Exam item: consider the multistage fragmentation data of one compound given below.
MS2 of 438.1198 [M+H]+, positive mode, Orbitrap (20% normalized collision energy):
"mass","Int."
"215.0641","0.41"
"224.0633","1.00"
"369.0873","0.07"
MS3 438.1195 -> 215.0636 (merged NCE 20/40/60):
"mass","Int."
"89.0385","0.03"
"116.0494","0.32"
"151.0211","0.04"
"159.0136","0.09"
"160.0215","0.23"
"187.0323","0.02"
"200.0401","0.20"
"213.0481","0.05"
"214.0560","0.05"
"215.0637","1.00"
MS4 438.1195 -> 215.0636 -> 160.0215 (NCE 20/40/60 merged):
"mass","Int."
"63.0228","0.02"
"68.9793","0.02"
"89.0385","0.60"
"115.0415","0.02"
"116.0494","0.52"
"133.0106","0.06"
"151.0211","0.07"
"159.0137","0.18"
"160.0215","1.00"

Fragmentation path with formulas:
C22H18F2N5OS+ -(C10H7F2N3O)-> C12H11N2S+ -(C3H5N)-> C9H6NS+
Anyone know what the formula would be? C22H17F2N5OS. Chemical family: Benzenoids > Benzene and substituted derivatives > Phenylpropanes. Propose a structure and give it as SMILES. CC(c1nc(-c2ccc(C#N)cc2)cs1)C(O)(Cn1cncn1)c1cc(F)ccc1F. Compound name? Isavuconazole.
